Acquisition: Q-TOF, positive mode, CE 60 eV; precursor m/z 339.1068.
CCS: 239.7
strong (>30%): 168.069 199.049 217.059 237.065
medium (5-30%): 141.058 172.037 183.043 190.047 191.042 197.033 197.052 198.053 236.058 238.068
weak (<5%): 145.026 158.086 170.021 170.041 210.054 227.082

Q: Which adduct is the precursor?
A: [M+H]+
Q: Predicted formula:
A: C15H13F3N4O2
Q: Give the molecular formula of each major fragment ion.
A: 237.065 C12H8F3N2+, 199.049 C9H6F3N2+, 197.033 C9H4F3N2+
Q: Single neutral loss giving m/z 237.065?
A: C3H6N2O2
Q: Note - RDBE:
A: 10
Q: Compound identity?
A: 2-[(2R,4R)-4-hydroxy-2-(5-methyl-1,3,4-oxadiazol-2-yl)pyrrolidin-1-yl]-5-(trifluoromethyl)benzonitrile
Q: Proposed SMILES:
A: Cc1nnc(C2CC(O)CN2c2ccc(C(F)(F)F)cc2C#N)o1
